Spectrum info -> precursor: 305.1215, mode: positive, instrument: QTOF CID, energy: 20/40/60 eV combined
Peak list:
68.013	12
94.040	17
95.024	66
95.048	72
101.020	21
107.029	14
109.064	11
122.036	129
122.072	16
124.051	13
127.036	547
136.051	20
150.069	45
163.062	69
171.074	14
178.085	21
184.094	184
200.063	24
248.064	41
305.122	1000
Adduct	[M+H]+
Formula	C15H14F2N4O
Groups	amide, aniline nitrogen, benzene ring, pyrimidine, aryl fluoride
Name	4-amino-N-cyclopropyl-N-[(2,6-difluorophenyl)methyl]pyrimidine-5-carboxamide
Smiles	Nc1ncncc1C(=O)N(Cc1c(F)cccc1F)C1CC1
